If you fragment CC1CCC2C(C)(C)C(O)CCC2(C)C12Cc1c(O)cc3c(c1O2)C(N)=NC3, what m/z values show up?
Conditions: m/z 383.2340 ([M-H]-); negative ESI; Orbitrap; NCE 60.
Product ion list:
176.0590 [100] 175.0512 [64] 383.2327 [34] 162.0435 [8] 187.0510 [4] 161.0357 [4] 163.0516 [3] 135.0457 [3] 107.0503 [3] 146.0486 [2] 147.0333 [2]
